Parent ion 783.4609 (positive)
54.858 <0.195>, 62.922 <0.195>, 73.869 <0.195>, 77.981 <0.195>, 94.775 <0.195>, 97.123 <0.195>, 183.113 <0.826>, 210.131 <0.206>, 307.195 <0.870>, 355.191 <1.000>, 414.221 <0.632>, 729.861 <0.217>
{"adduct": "[2M+H]+", "formula": "C21H30FN3O3", "smiles": "C1(C(=O)N2CCC(OCc3ccc(F)cc3)CC2)CCCN1C(=O)NC(C)C", "instrument": "Bruker timsTOF Pro 2", "collision_energy": "60 eV", "ccs": "264.4"}
